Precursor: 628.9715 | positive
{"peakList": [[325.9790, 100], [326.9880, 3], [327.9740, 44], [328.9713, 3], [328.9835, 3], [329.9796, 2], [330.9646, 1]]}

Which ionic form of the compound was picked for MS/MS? [2M+Na]+
Formula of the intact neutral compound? C10H10ClN3O2S2
What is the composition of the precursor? C20H20Cl2N6NaO4S4+
Instrument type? Bruker timsTOF Pro 2
Energy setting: 40 eV
Collision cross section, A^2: 232.8
